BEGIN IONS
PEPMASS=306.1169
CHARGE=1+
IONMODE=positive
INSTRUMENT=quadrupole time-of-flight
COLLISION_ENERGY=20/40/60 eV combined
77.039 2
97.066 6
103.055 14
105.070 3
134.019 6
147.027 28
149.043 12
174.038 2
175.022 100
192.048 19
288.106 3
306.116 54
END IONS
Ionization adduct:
[M+H]+
Elemental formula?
C16H19NO3S
Structure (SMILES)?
Cc1ccc2sc(C(=O)NC3(CCO)CCOC3)cc2c1
Name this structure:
N-[3-(2-hydroxyethyl)oxolan-3-yl]-5-methyl-1-benzothiophene-2-carboxamide
